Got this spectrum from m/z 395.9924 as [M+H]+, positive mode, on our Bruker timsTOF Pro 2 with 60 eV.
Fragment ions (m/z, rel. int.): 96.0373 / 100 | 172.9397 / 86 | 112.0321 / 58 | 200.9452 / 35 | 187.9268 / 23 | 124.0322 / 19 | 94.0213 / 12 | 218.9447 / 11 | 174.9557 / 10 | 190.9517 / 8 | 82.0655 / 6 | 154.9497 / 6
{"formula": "C13H15BrFNO5S", "smiles": "COc1cc(Br)c(F)cc1S(=O)(=O)N1CCCC(C(=O)O)C1"}
